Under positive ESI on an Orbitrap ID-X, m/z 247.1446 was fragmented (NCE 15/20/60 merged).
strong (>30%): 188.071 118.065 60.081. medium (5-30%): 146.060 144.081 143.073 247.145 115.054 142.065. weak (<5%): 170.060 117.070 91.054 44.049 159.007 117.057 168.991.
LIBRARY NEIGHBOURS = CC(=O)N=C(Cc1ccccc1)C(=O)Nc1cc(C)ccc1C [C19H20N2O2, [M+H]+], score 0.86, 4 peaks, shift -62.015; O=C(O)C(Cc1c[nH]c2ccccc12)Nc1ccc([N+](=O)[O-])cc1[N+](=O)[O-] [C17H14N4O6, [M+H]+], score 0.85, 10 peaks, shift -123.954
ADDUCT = [M]+
FORMULA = C14H19N2O2+
DIAGNOSTIC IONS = 60.081 = protonated trimethylamine
CLASS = Carboxylic acids and derivatives / Amino acids, peptides, and analogues
SMILES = C[N+](C)(C)C(Cc1c[nH]c2ccccc12)C(=O)O
NAME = Hypaphorine
REPORTED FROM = Erythrina suberosa, Pisolithus tinctorius, Pisolithus arhizus, among others
